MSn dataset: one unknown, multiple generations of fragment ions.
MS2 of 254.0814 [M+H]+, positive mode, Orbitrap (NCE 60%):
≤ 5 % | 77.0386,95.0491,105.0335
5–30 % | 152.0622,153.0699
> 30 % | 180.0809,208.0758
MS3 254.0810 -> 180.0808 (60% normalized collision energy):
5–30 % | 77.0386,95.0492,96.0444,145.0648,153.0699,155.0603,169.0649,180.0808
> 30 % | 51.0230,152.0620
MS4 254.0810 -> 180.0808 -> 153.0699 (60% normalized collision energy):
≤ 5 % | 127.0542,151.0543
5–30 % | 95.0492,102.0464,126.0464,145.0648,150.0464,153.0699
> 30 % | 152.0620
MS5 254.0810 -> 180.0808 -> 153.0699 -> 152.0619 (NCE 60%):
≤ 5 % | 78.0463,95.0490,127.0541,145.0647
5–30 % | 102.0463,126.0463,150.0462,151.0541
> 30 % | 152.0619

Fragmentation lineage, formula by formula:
C15H12NO3+ -(C2H2O3)-> C13H10N+ -(CHN)-> C12H9+ -(H)-> C12H8+
Q: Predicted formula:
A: C15H11NO3
Q: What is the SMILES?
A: O=C(O)Cc1cccc2oc(-c3ccccc3)nc12
